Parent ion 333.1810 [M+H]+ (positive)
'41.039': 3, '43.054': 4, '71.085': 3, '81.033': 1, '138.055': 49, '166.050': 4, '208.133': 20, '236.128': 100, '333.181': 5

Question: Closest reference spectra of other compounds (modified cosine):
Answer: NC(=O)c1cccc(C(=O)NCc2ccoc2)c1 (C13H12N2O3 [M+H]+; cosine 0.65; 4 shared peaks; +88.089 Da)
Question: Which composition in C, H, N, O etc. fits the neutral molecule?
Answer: C18H24N2O4
Question: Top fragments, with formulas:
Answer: 236.128 C13H18NO3+, 208.133 C12H18NO2+, 138.055 C7H8NO2+
Question: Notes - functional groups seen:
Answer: amide, pyridine, furan
Question: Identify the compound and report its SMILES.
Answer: Cc1c(OCC(=O)NCc2ccco2)c(=O)ccn1CCC(C)C
Question: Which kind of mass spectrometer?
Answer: Orbitrap ID-X
Question: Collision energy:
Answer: stepped or merged NCE 15/20/60
